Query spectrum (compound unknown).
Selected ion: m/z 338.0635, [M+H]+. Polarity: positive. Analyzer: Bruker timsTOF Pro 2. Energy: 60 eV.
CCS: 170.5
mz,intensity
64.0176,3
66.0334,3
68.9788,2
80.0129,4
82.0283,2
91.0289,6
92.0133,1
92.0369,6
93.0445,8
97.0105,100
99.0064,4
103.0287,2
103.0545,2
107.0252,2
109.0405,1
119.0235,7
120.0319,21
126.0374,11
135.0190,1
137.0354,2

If [M+H]+ is correct, the neutral compound is 338.0635 - 1.0073 = 337.0562 Da.
Note: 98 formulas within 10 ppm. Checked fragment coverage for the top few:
C11H16FN3O4S2 -1.2 ppm, 100%
C12H9F2N7OS +1.4 ppm, 100%
C9H10F3N7O2S -1.9 ppm, 100%
C14H15N3O3S2 +2.2 ppm, 100%
C11H11ClF3N5O2 +2.6 ppm, 100%
Parsimony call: C14H15N3O3S2 (+2.2 ppm, RDBE 9) beats C11H16FN3O4S2, which covers the fragments equally but needs more heteroatom kinds.
Formulas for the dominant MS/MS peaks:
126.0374 C6H8NS+, loss of C8H8N2O3S
120.0319 C6H4N2O+, loss of C8H12NO2S2
119.0235 C6H3N2O+, loss of C8H13NO2S2
97.0105 C5H5S+, loss of C9H11N3O3S
93.0445 C5H5N2+, loss of C9H11NO3S2
92.0369 C5H4N2+, loss of C9H12NO3S2
91.0289 C5H3N2+, loss of C9H13NO3S2
Fragmentation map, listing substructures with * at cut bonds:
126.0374 *N(C)Cc1ccsc1
120.0319 *c1cnc2onc(*)c2c1
119.0235 *c1cnc2onc(*)c2c1
97.0105 *Cc1ccsc1
ID: CCc1noc2ncc(S(=O)(=O)N(C)Cc3ccsc3)cc12  FORMULA: C14H15N3O3S2
